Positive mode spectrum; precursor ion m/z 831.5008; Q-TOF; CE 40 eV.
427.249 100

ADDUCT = [2M+Na]+
FORMULA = C25H32N4O
SMILES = Cc1ccccc1CN(Cc1cccnc1)C(=O)c1cc(C(C)C)n(C(C)(C)C)n1
